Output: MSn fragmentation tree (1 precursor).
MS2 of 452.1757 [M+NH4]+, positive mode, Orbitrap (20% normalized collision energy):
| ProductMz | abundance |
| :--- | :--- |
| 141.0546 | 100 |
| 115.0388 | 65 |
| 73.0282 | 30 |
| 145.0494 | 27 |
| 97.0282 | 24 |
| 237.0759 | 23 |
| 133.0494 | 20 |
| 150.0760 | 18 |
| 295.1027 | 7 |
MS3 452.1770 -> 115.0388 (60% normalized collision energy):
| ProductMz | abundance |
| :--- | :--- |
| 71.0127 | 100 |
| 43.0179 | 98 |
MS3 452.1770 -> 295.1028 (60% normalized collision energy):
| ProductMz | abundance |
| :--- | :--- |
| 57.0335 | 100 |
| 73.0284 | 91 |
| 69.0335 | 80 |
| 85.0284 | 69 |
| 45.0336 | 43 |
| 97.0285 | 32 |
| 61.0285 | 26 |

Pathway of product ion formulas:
C18H30NO12+ -(C13H23NO9)-> C5H7O3+
C18H30NO12+ -(C7H11NO3)-> C11H19O9+
Neutral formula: C18H26O12. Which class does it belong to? Carbohydrates and carbohydrate conjugates. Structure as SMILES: COc1cc(OC2OC(COC3OCC(O)C(O)C3O)C(O)C(O)C2O)ccc1O. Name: 2-(4-Hydroxy-3-methoxyphenoxy)-6-[(3,4,5-trihydroxyoxan-2-yl)oxymethyl]oxane-3,4,5-triol. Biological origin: Atractylodes lancea, Atractylodes japonica.
